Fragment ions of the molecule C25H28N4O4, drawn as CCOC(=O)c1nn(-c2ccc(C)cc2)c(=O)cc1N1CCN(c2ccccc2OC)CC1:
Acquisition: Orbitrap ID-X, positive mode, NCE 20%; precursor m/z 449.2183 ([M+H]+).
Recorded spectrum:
150.091 : 3,
178.086 : 5,
267.148 : 2,
338.096 : 3,
385.166 : 5 [C23H21N4O2+],
403.177 : 22 [C23H23N4O3+],
449.218 : 100 [C25H29N4O4+]
